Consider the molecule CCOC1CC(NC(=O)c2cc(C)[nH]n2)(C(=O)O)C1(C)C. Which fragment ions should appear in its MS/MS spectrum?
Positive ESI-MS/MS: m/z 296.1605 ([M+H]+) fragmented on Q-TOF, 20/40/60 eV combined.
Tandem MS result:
High (30-100%) at m/z 109.041 [C5H5N2O+], 204.114 [C11H14N3O+], 250.156 [C13H20N3O2+].
Mid (5-30%) at m/z 96.082 [C6H10N+], 97.066 [C6H9O+], 125.097 [C8H13O+], 232.109 [C12H14N3O2+].
Low (0-5%) at m/z 142.124 [C8H16NO+], 178.062 [C8H8N3O2+], 278.151 [C14H20N3O3+], 296.161 [C14H22N3O4+].
Collision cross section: 166.7
